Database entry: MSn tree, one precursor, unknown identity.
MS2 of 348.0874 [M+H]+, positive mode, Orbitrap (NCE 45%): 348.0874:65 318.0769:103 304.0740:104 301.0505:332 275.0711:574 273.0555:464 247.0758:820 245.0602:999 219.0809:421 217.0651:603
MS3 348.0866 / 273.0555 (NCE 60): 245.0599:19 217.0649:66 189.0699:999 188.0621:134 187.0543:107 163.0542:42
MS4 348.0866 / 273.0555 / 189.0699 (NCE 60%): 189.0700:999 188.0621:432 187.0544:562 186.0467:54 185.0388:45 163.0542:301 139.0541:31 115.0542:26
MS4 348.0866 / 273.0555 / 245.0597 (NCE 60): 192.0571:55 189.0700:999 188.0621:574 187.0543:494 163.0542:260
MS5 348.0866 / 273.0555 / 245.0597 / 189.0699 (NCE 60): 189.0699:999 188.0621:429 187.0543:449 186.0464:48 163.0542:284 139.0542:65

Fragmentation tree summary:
C20H14NO5+, minus C2H5NO2 gives C18H9O3+, minus CO gives C17H9O2+, minus C2O2 gives C15H9+
1. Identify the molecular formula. C20H13NO5
2. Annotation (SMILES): O=C1NCc2c1cc1ccc3c(c1c2-c1ccc2c(c1)OCO2)OCO3
3. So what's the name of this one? Helioxanthin derivative 5-4-2
